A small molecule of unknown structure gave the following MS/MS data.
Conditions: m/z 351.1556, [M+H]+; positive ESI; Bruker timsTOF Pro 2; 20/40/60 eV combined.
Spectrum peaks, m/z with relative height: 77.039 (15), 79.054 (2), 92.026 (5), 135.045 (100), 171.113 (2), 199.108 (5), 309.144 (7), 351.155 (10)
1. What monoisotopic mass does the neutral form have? 350.1478
2. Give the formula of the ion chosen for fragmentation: C17H23N2O6+
3. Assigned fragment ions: 309.144 C15H21N2O5+; 199.108 C9H15N2O3+; 135.045 C8H7O2+; 92.026 C6H4O+; 77.039 C6H5+
4. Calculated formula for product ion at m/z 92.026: C6H4O+
5. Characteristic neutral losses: C2H2O (ketene) to 309.144
6. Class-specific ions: 135.045 = methylenedioxybenzyl or methoxybenzoyl; 77.039 = phenyl
7. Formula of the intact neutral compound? C17H22N2O6
8. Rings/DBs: 8
9. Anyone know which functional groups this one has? carboxylic acid; amide; methoxy; benzene ring; morpholine
10. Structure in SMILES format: COc1ccccc1C(=O)N1CCOC(CN(CC(=O)O)C(C)=O)C1
11. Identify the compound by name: 2-(N-{[4-(2-methoxybenzoyl)morpholin-2-yl]methyl}acetamido)acetic acid
